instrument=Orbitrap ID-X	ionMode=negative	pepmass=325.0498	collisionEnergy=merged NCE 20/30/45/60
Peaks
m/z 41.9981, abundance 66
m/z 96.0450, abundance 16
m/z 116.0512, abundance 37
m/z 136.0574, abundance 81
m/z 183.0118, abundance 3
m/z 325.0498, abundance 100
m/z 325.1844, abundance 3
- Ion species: [M-H]-
- what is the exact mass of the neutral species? 326.0570
- Formula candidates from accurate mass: C11H16F2N2O3S2 (+0.1 ppm), C9H10F4N6OS (-0.7 ppm), C10H11F4N4O2P (+4.6 ppm); 52 CHNOPSFCl formulas within 5 ppm
- Provide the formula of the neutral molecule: C11H16F2N2O3S2
- Identify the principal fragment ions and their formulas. 136.0574 C5H8F2NO-; 116.0512 C5H7FNO-; 96.0450 C5H6NO-; 41.9981 CNO-
- The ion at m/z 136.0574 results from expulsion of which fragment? C6H7NO2S2
- Propose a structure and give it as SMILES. Cc1ncsc1CCS(=O)(=O)NC(=O)C(C)C(C)(F)F
